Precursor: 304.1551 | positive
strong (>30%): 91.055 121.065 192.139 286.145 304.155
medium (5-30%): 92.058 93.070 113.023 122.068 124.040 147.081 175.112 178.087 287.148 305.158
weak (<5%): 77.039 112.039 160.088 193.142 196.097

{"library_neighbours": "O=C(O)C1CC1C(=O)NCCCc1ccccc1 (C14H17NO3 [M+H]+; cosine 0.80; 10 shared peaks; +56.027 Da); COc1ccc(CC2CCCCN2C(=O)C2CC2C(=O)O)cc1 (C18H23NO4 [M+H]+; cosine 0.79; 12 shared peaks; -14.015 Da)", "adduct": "[M+H]+", "formula": "C17H21NO4", "precursor_ion": "C17H22NO4+", "fragments": "286.145 C17H20NO3+; 121.065 C8H9O+; 91.055 C7H7+", "smiles": "COc1ccccc1CC1CCCN1C(=O)C1CC1C(=O)O", "instrument": "Bruker timsTOF Pro 2", "collision_energy": "stepped 20/40/60 eV", "ccs": "165.6"}
